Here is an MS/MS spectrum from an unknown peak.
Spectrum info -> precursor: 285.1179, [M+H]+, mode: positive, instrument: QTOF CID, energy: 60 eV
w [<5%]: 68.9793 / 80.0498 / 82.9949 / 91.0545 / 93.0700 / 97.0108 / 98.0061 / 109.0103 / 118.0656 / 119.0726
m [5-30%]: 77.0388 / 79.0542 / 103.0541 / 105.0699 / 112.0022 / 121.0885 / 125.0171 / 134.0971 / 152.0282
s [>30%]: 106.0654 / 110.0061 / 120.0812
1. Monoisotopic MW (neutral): 284.1096
2. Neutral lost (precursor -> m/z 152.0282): C9H11N
3. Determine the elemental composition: C15H16N4S
4. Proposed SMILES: Cc1ccc(C)c(NCc2nc(-c3cccs3)n[nH]2)c1
